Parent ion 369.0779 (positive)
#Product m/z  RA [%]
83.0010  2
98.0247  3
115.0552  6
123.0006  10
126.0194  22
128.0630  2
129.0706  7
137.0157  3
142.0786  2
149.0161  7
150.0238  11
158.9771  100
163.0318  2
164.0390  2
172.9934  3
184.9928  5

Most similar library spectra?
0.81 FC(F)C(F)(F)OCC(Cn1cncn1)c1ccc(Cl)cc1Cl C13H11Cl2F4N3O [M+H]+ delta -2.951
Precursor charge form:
[M+H]+
Candidate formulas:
C14H21ClO7S (+2.6 ppm), C17H18Cl2N2O3 (+3.2 ppm), C15H11F3N4O4 (-7.1 ppm); 168 CHNOPSFCl formulas within 10 ppm
MolecularFormula:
C17H18Cl2N2O3
Annotated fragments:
158.9771 C7H5Cl2+; 150.0238 C9H7Cl+; 129.0706 C10H9+; 126.0194 C5H4NO3+; 123.0006 C7H4Cl+
Proposed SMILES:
COc1cc(C(=O)N2CCC(Cc3cc(Cl)ccc3Cl)CC2)on1
Compound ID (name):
4-[(2,5-dichlorophenyl)methyl]-1-(3-methoxy-1,2-oxazole-5-carbonyl)piperidine
MS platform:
Bruker timsTOF Pro 2
Collision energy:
60 eV
CCS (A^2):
189.6
